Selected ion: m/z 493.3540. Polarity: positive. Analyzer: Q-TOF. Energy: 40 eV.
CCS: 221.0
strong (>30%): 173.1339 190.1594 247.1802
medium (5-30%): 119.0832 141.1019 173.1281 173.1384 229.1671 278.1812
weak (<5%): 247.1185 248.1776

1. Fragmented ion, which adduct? [2M+H]+
2. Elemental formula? C15H22N2O
3. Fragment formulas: 247.1802 C15H23N2O+; 190.1594 C13H20N+; 173.1339 C13H17+; 141.1019 C7H13N2O+
4. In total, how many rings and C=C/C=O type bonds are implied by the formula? 6
5. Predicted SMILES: Cc1cccc(C2CCCCN2C(=O)CN)c1C
